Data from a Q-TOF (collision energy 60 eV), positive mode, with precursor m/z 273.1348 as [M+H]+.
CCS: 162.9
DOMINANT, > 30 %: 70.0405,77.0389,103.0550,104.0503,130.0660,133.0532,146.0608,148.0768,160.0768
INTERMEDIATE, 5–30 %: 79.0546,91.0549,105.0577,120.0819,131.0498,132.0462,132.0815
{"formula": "C14H16N4O2", "fragments": "148.0768 C9H10NO+, 146.0608 C9H8NO+, 133.0532 C6H5N4+, 130.0660 C9H8N+, 104.0503 C7H6N+, 103.0550 C8H7+, 77.0389 C6H5+, 70.0405 C2H4N3+", "diagnostic_ions": "77.0389 = phenyl", "smiles": "CC(C(=O)N1CCCc2cccc(O)c21)n1cncn1", "name": "1-(8-hydroxy-1,2,3,4-tetrahydroquinolin-1-yl)-2-(1H-1,2,4-triazol-1-yl)propan-1-one"}
